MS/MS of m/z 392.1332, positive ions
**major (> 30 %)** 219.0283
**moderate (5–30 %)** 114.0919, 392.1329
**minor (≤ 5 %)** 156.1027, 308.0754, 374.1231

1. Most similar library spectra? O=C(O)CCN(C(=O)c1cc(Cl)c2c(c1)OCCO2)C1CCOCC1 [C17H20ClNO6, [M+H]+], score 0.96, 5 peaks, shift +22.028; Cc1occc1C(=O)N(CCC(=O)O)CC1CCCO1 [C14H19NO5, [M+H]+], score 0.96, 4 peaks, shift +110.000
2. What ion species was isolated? [M+H]+
3. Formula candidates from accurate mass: C20H22FNO4S (+1.4 ppm), C16H27ClN3O2PS (+2.3 ppm), C20H23ClFN3S (-6.7 ppm), C14H27ClFNO6S (+7.1 ppm); 123 CHNOPSFCl formulas within 10 ppm
4. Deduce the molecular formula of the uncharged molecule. C20H22FNO4S
5. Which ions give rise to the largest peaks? 308.0754 C15H15FNO3S+; 219.0283 C12H8FOS+; 156.1027 C8H14NO2+; 114.0919 C6H12NO+
6. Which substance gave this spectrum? 3-{1-[4-(4-fluorophenyl)-5-methylthiophen-2-yl]-N-(oxan-4-yl)formamido}propanoic acid
7. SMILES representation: Cc1sc(C(=O)N(CCC(=O)O)C2CCOCC2)cc1-c1ccc(F)cc1
8. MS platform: Bruker timsTOF Pro 2
9. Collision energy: 20 eV
10. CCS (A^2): 194.3
